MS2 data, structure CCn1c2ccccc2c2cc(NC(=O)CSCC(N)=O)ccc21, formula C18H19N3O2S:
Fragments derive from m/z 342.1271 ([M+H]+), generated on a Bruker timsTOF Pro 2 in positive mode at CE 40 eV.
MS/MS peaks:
质荷比, 相对强度
182.0846, 12
195.0915, 6
210.1148, 7
211.1239, 16
222.0792, 8
223.1241, 100
255.0945, 10
CCS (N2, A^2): 260.0
